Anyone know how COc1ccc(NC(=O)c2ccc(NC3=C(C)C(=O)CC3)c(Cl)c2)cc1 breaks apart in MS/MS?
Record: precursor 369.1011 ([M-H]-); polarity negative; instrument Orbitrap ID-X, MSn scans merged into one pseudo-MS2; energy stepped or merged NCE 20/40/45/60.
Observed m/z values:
s (over 30%): 200.0349	219.0450	369.0992 [C20H18ClN2O3-]. m (5 to 30%): 144.0453	172.0402	218.0372 [C12H9ClNO-]	220.0528 [C12H11ClNO-]. w (up to 5%): 107.0372	186.0557 [C11H8NO2-]	235.0397	247.0395	318.0997 [C19H14N2O3-].
